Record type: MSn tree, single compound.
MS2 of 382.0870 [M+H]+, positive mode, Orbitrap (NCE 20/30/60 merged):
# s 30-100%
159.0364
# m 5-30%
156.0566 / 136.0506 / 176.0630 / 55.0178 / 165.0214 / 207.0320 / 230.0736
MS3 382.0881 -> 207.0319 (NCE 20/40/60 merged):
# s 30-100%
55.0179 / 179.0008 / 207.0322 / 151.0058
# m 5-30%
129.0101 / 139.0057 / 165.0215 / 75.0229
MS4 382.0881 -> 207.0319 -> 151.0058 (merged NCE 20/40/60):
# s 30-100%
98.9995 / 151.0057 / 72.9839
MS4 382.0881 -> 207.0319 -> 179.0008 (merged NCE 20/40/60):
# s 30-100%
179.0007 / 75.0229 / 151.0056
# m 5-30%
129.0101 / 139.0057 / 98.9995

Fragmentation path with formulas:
C16H15ClF2N5O2+ -(C6H7F2N3O)-> C10H8ClN2O+ -(C3H4O)-> C7H4ClN2+
C16H15ClF2N5O2+ -(C6H7F2N3O)-> C10H8ClN2O+ -(C2H4)-> C8H4ClN2O+
- Chemical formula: C16H14ClF2N5O2
- Compound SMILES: C(=O)(NCCc1nc(-c2ccc(Cl)cc2)no1)c1cn(C)nc1C(F)F
